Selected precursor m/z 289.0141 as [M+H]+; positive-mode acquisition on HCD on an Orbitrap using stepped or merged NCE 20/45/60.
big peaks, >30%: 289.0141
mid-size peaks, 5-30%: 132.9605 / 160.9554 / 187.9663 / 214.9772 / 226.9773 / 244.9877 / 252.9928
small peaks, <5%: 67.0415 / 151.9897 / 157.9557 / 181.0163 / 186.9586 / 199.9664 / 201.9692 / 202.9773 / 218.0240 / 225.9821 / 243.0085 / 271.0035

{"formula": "C11H10Cl2N2O3", "groups": "alcohol; aniline nitrogen; benzene ring; pyrrolidine; aryl chloride", "smiles": "OC1CN(c2nc3cc(Cl)cc(Cl)c3o2)CC1O"}
